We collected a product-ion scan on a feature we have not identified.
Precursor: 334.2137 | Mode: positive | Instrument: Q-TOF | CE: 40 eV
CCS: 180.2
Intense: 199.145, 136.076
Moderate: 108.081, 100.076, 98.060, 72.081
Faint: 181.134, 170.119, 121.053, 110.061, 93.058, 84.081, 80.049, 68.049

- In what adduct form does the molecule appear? [M+H]+
- Calculated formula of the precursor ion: C18H28N3O3+
- Proposed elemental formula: C18H27N3O3
- Moieties: amide, alcohol, piperidine, pyrrolidine
- Assigned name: 1-[2-(propan-2-yl)-1H-pyrrole-3-carbonyl]-3-(pyrrolidine-1-carbonyl)piperidin-3-ol
- In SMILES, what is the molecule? CC(C)c1[nH]ccc1C(=O)N1CCCC(O)(C(=O)N2CCCC2)C1
